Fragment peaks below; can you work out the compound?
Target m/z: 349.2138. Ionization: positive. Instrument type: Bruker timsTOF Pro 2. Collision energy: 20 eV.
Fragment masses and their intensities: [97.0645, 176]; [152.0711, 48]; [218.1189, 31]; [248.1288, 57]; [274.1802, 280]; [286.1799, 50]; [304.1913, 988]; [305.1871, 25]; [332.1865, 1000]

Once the [M+H]+ adduct is accounted for, M = 349.2138 - 1.0073 = 348.2065 Da.
Even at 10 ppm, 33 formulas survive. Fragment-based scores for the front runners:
C19H28N2O4 +4.6 ppm, 100%
C13H29N6O3P +7.6 ppm, 99%
C12H25FN8O3 +9.1 ppm, 100%
Fragment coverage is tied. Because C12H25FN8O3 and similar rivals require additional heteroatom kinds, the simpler C19H28N2O4 is chosen (+4.6 ppm; RDBE 7).
Fragment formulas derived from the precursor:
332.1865 C19H26NO4+, loss of ammonia (H3N)
304.1913 C18H26NO3+, loss of formamide (or NH3 + CO) (CH3NO)
286.1799 C18H24NO2+, loss of CH5NO2
274.1802 C17H24NO2+, loss of C2H5NO2
248.1288 C14H18NO3+, loss of C5H11NO
218.1189 C13H16NO2+, loss of C6H13NO2
152.0711 C8H10NO2+, loss of C11H19NO2
97.0645 C6H9O+, loss of C13H20N2O3
Output: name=4-({2-[2-(butan-2-yl)phenoxy]acetamido}methyl)oxane-4-carboxamide; formula=C19H28N2O4; smiles=CCC(C)c1ccccc1OCC(=O)NCC1(C(N)=O)CCOCC1
The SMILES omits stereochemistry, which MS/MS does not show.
